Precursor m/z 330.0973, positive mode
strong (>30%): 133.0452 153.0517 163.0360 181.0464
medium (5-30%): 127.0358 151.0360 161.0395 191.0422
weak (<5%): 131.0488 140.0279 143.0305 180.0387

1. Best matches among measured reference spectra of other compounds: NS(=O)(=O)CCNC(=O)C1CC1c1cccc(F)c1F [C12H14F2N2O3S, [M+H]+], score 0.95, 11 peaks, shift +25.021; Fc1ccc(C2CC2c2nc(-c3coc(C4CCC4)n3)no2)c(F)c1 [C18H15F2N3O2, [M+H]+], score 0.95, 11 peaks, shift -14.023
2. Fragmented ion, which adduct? [M+H]+
3. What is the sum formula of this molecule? C15H17F2NO3S
4. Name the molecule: 2-(2,3-difluorophenyl)-N-(3-methyl-1,1-dioxo-1lambda6-thiolan-3-yl)cyclopropane-1-carboxamide
5. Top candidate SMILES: CC1(NC(=O)C2CC2c2cccc(F)c2F)CCS(=O)(=O)C1
6. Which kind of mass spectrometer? Bruker timsTOF Pro 2
7. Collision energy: 40 eV
8. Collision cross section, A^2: 173.7
